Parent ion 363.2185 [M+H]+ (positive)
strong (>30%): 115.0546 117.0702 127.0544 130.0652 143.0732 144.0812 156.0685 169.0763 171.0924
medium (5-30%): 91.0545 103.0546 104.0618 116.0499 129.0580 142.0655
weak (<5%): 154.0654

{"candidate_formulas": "C19H35FOS2 (-0.3 ppm), C22H26N4O (+1.6 ppm), C10H29F2N8O2P (-1.9 ppm), C22H34S2 (+2.8 ppm), C11H28F2N6O5 (+6.3 ppm); 37 CHNOPSFCl formulas within 10 ppm", "formula": "C22H26N4O", "fragments": "171.0924 C11H11N2+, 144.0812 C10H10N+, 117.0702 C9H9+", "diagnostic_ions": "91.0545 = benzyl/tropylium", "smiles": "CC(NCc1cccc(N2CCOCC2)c1)c1ccc(-n2ccnc2)cc1", "instrument": "Bruker timsTOF Pro 2", "collision_energy": "60 eV", "ccs": "200.5"}
